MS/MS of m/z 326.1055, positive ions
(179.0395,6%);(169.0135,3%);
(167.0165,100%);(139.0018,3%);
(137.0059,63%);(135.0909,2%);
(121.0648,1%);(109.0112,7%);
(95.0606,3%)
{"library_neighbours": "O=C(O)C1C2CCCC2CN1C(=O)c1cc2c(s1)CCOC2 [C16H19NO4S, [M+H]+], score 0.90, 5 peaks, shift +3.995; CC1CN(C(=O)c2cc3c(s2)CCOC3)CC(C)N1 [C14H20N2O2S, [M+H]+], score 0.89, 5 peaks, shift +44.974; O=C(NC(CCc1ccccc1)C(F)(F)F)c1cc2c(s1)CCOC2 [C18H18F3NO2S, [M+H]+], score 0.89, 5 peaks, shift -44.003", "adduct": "[M+H]+", "neutral_mass": "325.0984", "candidate_formulas": "C15H19NO5S (-0.5 ppm), C17H21Cl2NO (-5.5 ppm), C11H10F3N9 (-8.9 ppm), C9H17FN5O5P (+9.5 ppm); 58 CHNOPSFCl formulas within 10 ppm", "formula": "C15H19NO5S", "smiles": "s1c(C(=O)NC(C(=O)O)C2CCCOC2)cc2c1CCOC2", "instrument": "Bruker timsTOF Pro 2", "collision_energy": "40 eV", "ccs": "174.2"}
